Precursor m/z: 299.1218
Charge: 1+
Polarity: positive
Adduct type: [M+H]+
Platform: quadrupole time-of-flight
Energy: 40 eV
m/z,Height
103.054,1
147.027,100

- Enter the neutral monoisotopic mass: 298.1140
- What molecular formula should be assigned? C17H18N2OS
- Which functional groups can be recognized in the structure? alcohol; tertiary amine; benzene ring; pyridine; thiophene
- Best-matching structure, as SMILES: OCCN(Cc1cccnc1)Cc1csc2ccccc12
